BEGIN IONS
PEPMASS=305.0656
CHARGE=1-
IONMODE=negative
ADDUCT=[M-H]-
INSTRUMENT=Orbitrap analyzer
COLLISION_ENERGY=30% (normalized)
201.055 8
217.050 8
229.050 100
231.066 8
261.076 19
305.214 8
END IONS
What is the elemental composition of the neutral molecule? C15H14O7. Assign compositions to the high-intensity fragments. 261.076 C14H13O5-; 231.066 C13H11O4-; 229.050 C13H9O4-; 217.050 C12H9O4-; 201.055 C12H9O3-. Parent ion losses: CO2 (carbon dioxide) to 261.076. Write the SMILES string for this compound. COC(C=Cc1c(O)cc2cc(C)oc(=O)c2c1O)C(=O)O.
